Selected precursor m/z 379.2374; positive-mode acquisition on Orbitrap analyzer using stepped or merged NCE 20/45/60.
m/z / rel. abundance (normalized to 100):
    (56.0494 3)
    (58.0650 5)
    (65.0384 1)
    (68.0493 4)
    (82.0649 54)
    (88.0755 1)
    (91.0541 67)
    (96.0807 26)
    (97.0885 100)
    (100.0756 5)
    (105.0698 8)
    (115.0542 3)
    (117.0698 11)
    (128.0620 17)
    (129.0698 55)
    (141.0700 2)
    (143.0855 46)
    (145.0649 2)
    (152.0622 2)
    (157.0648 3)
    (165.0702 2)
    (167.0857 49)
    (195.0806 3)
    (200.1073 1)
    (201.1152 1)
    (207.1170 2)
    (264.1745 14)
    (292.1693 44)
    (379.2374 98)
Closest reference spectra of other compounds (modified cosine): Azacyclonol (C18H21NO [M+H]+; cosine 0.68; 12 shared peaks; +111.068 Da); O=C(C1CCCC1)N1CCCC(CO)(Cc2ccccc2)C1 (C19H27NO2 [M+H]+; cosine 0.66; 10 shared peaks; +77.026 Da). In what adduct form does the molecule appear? [M+H]+. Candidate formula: C24H30N2O2. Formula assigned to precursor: C24H31N2O2+. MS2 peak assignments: 97.0885 C6H11N+; 91.0541 C7H7+; 82.0649 C5H8N+. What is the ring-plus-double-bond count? 11. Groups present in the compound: lactam, tertiary amine, benzene ring, morpholine. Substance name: doxapram. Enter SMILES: C(CC1CN(CC)C(=O)C1(c1ccccc1)c1ccccc1)N1CCOCC1.
